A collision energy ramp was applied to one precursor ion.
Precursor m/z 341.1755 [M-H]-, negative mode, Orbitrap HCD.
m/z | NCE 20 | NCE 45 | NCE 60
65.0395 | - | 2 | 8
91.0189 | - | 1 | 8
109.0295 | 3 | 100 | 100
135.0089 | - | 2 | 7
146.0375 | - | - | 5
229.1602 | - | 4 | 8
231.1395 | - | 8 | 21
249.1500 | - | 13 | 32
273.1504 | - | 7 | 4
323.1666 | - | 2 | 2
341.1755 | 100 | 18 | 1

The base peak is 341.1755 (C21H25O4-) when the collision energy is low and 109.0295 (C6H5O2-) when it is high.
1. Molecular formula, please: C21H26O4
2. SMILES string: c1(O)ccc(CCCCCCCCC(=O)c2c(O)cccc2O)cc1
3. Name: Malabaricone B
